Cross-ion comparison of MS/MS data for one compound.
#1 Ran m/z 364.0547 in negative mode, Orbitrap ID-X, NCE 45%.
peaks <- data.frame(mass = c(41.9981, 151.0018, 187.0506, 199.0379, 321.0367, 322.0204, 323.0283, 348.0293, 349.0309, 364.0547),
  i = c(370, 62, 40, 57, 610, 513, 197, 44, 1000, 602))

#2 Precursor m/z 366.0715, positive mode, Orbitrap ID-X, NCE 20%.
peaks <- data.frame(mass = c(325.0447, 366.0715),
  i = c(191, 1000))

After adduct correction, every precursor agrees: 365.0620 from 364.0547 as [M-H]-; 365.0642 from 366.0715 as [M+H]+.
Formula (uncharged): C19H12FN3O2S. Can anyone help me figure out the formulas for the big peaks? from the [M-H]- precursor, 349.0309 C18H8FN3O2S-; 323.0283 C17H8FN2O2S-; 322.0204 C17H7FN2O2S-; 151.0018 C8H4FS-; 41.9981 CNO-. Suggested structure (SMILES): CC1=NN=C(c2cc3c(F)cccc3s2)c2cc3oc(=O)[nH]c3cc2C1. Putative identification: Afizagabar.
